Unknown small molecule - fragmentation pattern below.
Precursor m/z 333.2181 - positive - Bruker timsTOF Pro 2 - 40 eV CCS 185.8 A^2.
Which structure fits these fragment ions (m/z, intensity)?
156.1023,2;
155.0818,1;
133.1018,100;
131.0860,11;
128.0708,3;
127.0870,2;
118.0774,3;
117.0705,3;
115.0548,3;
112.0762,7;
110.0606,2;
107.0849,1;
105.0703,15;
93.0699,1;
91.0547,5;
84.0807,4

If [M+H]+ is correct, the neutral compound is 333.2181 - 1.0073 = 332.2108 Da.
A 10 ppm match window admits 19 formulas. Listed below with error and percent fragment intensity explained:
C19H28N2O3 +2.5 ppm, 97%
C17H25FN6 -5.0 ppm, 89%
C13H29N6O2P +5.6 ppm, 87%
C12H25FN8O2 +7.1 ppm, 89%
C24H28O -9.6 ppm, 85%
No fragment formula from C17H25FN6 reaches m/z 128.0708, yet C19H28N2O3 explains it as C6H10NO2+.
best_formula=C19H28N2O3 ppm_error=+2.5 rdbe=7
Explained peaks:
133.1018 C10H13+, loss of C9H16N2O3
131.0860 C10H11+, loss of C9H18N2O3
118.0774 C9H10+, loss of C10H19N2O3
112.0762 C6H10NO+, loss of C13H19NO2
105.0703 C8H9+, loss of C11H20N2O3
91.0547 C7H7+, loss of C12H22N2O3; benzyl/tropylium
84.0807 C5H10N+, loss of C14H19NO3; tetrahydropyridinium (piperidine type)
These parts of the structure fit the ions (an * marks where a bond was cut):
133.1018 *C(C)c1cc(C)ccc1C
131.0860 *C(C)c1cc(C)ccc1C
105.0703 *c1cc(C)ccc1C
84.0807 *C1CCN(*)CC1
Hence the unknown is N(C(=O)C1CCN(C(=O)OCC)CC1)C(C)c1cc(C)ccc1C, corresponding to C19H28N2O3.
